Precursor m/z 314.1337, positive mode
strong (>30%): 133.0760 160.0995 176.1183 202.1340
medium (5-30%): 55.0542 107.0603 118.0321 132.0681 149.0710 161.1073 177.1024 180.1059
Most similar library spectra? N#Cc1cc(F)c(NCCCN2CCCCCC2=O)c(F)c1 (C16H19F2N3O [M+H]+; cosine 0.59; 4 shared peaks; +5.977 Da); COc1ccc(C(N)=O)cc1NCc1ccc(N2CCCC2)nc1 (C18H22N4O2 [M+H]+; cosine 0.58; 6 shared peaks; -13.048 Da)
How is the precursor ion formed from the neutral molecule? [M+H]+
Exact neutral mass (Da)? 313.1260
From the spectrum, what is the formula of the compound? C14H20FN3O2S
Product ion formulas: 161.1073 C10H13N2+; 160.0995 C10H12N2+; 133.0760 C8H9N2+
Degrees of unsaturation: 6
In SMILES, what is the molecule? O=S(=O)(c1ccnc(N2CCCC(F)C2)c1)N1CCCC1
Which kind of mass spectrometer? Orbitrap ID-X
CE: NCE 60
